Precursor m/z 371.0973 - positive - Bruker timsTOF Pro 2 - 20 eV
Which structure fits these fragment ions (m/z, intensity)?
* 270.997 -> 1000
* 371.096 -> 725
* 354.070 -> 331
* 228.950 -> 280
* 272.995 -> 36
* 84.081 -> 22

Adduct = [M+H]+
Formula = C16H23BrN2O3
Smiles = CCCOc1c(Br)cc(C(=O)N2CCCC(N)C2)cc1OC
